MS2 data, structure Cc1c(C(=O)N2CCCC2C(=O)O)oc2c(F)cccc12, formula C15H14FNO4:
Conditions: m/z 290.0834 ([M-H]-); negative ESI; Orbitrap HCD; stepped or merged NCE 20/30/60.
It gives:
BEGIN PEAKS
	(290.0832,41)
	(246.0931,49)
	(189.0716,12)
	(177.0352,14)
	(149.0403,100)
	(121.0457,60)
	(101.0398,16)
	(41.9982,14)
END PEAKS
